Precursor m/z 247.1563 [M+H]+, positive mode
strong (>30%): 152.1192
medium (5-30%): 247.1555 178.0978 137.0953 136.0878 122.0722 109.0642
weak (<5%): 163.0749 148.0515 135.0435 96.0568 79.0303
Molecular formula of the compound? C13H18N4O
What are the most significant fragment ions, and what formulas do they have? 178.0978 C9H12N3O+, 152.1192 C8H14N3+, 136.0878 C7H10N3+, 96.0568 C4H6N3+
What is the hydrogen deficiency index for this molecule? 7
What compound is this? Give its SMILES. CC#CCNC(=O)Nc1ccc(C(C)(C)C)nn1
Which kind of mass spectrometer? Bruker timsTOF Pro 2
Collision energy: stepped 20/40/60 eV
Collision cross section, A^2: 164.5
